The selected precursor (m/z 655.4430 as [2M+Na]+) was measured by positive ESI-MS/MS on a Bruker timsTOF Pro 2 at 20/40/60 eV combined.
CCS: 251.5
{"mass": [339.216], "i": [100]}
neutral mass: 316.2263
formula: C18H28N4O
fragments: 339.216 C18H28N4NaO+
